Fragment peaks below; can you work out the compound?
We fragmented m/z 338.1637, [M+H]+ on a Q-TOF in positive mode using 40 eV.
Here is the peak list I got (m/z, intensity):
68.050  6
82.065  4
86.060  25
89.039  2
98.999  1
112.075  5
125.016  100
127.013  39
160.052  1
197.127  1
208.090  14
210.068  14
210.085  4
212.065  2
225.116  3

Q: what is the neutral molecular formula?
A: C17H24ClN3O2
Q: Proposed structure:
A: O=C(NC1CCN(Cc2ccc(Cl)cc2)CC1)C1CC(O)CN1
